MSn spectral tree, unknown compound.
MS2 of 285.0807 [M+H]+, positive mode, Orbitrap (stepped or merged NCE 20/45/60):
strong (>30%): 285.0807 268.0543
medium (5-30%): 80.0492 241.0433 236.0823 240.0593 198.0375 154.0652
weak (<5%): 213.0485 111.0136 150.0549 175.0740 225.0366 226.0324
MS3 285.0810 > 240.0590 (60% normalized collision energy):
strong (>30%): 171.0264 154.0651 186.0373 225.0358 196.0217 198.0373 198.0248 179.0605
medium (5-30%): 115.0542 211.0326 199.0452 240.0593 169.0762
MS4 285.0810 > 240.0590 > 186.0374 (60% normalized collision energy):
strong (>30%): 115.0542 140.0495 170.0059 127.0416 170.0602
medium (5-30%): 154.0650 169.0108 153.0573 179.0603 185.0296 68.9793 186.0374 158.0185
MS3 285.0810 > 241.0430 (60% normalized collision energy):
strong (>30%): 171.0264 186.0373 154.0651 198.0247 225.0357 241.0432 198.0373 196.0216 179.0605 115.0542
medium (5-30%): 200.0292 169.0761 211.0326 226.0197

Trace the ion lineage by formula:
C14H13N4OS+ -(CH3NO)-> C13H10N3S+ -(C2H2N2)-> C11H8NS+
C14H13N4OS+ -(CH4N2)-> C13H9N2OS+
Formula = C14H12N4OS
Smiles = Cc1ccc2[nH]c(N)nc(=O)c2c1Sc1ccncc1
Name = Nolatrexed
